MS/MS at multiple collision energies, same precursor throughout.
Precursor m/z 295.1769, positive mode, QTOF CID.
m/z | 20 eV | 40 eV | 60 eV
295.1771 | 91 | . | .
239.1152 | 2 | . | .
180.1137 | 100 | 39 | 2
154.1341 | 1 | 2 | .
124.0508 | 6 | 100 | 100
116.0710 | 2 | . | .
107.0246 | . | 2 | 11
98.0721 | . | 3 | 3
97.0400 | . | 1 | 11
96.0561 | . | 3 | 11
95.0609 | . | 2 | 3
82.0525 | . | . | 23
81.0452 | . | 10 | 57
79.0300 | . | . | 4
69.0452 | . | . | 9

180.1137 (C9H14N3O+) rules the low-energy spectrum, and 124.0508 (C5H6N3O+) rules the high-energy one.
By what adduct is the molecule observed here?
[M+H]+
What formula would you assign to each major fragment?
180.1137 C9H14N3O+, 124.0508 C5H6N3O+, 107.0246 C5H3N2O+, 97.0400 C4H5N2O+, 96.0561 C4H6N3+, 82.0525 C4H6N2+, 81.0452 C4H5N2+
State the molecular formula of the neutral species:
C14H22N4O3
Which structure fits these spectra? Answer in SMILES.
CCCCn1ncc(NC(=O)NC2CC(C(=O)O)C2)c1C
